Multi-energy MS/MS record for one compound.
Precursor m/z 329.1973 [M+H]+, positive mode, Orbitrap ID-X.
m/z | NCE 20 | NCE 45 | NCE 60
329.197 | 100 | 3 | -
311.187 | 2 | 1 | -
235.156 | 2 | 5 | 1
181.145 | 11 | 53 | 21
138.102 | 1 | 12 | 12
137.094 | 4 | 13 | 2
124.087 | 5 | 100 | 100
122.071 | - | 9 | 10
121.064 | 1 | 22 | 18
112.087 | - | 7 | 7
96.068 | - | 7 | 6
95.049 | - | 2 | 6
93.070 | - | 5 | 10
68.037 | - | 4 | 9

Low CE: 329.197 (C18H25N4O2+) most intense. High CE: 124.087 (C6H10N3+) most intense.
FRAGMENTS	181.145 C9H17N4+; 138.102 C7H12N3+; 137.094 C7H11N3+; 124.087 C6H10N3+; 121.064 C8H9O+; 93.070 C7H9+
FORMULA	C18H24N4O2
SMILES	CCn1ccnc1N1CCN(C(=O)C(C)Oc2ccccc2)CC1
